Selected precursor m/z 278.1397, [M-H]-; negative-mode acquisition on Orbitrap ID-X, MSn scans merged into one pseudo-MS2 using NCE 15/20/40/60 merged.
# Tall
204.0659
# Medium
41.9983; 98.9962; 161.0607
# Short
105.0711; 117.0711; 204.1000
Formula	C15H21NO4
Precursor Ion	C15H20NO4-
Rdbe	6
Smiles	CC(c1ccccc1)C(NC(=O)OC(C)(C)C)C(=O)O
